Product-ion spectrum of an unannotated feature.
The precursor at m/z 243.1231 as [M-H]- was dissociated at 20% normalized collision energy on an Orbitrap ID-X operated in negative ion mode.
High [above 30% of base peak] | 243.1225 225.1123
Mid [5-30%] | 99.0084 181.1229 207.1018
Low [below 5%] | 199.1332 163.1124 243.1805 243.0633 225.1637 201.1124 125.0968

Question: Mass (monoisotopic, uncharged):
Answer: 244.1311
Question: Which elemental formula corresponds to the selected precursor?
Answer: C12H19O5-
Question: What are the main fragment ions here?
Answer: 225.1123 C12H17O4-; 207.1018 C12H15O3-; 199.1332 C11H19O3-; 181.1229 C11H17O2-; 99.0084 C4H3O3-
Question: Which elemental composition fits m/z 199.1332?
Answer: C11H19O3-
Question: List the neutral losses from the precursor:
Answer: H2O (water) to 225.1123; H4O2 (two waters) to 207.1018; CO2 (carbon dioxide) to 199.1332
Question: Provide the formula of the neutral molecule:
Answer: C12H20O5
Question: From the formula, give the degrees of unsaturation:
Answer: 3
Question: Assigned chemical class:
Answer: Keto acids and derivatives / Medium-chain keto acids and derivatives
Question: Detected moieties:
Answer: carboxylic acid, ketone, long alkyl chain
Question: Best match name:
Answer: 4-Oxododecanedioic acid
Question: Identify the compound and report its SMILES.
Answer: O=C(O)CCCCCCCC(=O)CCC(=O)O
